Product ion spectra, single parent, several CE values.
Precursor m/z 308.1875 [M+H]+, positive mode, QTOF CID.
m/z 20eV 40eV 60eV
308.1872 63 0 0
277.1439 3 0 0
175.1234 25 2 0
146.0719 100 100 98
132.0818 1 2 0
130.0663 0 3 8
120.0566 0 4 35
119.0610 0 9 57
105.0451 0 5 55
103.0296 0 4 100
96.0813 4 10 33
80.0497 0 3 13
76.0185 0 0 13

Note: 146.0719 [C8H8N3+] is the top peak at low CE, replaced by 103.0296 [C6H3N2+] once the energy is high.
Give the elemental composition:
C18H21N5
Output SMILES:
CN(CC1CCN(C)C1c1cccnc1)c1ccc(C#N)cn1
